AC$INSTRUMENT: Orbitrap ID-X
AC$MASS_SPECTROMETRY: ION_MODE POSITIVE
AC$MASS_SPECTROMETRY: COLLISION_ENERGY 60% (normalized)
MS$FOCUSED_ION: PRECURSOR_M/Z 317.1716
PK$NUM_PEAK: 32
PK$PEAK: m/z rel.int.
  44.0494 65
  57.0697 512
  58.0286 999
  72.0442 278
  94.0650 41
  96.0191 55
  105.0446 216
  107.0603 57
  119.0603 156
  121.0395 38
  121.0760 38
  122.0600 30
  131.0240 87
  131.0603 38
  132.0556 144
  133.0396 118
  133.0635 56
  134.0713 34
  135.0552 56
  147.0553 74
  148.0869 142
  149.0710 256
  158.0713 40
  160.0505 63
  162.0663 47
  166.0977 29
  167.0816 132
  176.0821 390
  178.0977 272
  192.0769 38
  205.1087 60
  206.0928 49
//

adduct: [M+H]+
neutral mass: 316.1648
precursor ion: C15H21N6O2+
fragments: 176.0821 C9H10N3O+; 58.0286 C2H4NO+; 57.0697 C4H9+
diagnostic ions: 57.0697 = butyl cation
formula: C15H20N6O2
rdbe: 9
groups: amide, pyridine
smiles: CN(C)C(=O)c1ccnc(NC(=O)c2cn(C(C)(C)C)nn2)c1
